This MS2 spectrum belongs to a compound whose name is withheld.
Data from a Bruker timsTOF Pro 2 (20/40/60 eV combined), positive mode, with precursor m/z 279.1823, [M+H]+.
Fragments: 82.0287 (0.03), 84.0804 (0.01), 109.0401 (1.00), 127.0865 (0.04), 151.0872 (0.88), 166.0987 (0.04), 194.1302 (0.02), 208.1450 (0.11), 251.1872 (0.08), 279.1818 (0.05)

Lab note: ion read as [M+H]+, so M = 279.1823 - 1.0073 = 278.1750 Da.
10 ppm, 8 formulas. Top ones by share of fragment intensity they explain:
C11H23FN4O3 -1.4 ppm, 9%
C14H22N4O2 +2.7 ppm, 100%
C12H27N2O3P -3.3 ppm, 13%
C13H27ClN2O2 -3.9 ppm, 7%
C9H23ClN8 +5.8 ppm, 95%
Fragment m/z 251.1872 (C13H23N4O+) is derivable from C14H22N4O2 only; C9H23ClN8 lacks the atoms for it.
Fragment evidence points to C14H22N4O2; deviation +2.7 ppm, 6 rings plus double bonds.
Product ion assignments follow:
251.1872 C13H23N4O+, loss of carbon monoxide (CO)
208.1450 C11H18N3O+, loss of C3H5NO
166.0987 C8H12N3O+, loss of C6H11NO
151.0872 C8H11N2O+, loss of C6H12N2O
127.0865 C6H11N2O+, loss of C8H12N2O
109.0401 C5H5N2O+, loss of C9H18N2O
82.0287 C4H4NO+, loss of C10H19N3O
Interpreted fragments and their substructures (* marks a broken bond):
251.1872 *NCCCN(C(=O)c1cnn(C(C)C)c1C)C(*)C
166.0987 *N(*)C(=O)c1cnn(C(C)C)c1C
151.0872 *C(=O)c1cnn(C(C)C)c1C
127.0865 *N1CCCNC(=O)C1C
Taken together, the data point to 3-methyl-4-[5-methyl-1-(propan-2-yl)-1H-pyrazole-4-carbonyl]-1,4-diazepan-2-one (C14H22N4O2; Cc1c(C(=O)N2CCCNC(=O)C2C)cnn1C(C)C).
